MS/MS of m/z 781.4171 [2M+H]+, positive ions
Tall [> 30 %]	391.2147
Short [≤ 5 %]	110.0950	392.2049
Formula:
C20H27FN4O3
Sum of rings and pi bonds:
9
What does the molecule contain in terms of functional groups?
alcohol, urea, benzene ring, imidazole, aryl fluoride
2D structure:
CCOC1CC(O)(CNC(=O)NCc2ccc(-n3ccnc3)c(F)c2)C1(C)C
MS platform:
Bruker timsTOF Pro 2
Collision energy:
40 eV
